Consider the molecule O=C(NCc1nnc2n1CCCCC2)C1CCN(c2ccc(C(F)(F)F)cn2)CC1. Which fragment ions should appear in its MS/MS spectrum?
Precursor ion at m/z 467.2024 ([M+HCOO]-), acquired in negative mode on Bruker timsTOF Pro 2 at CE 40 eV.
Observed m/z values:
161.033 999 C6H4F3N2-
229.096 207 C11H12F3N2-
247.157 43 C13H19N4O-
255.076 53 C12H10F3N2O-
259.157 381 C14H19N4O-
421.198 826 C20H24F3N6O-
CCS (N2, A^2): 215.9
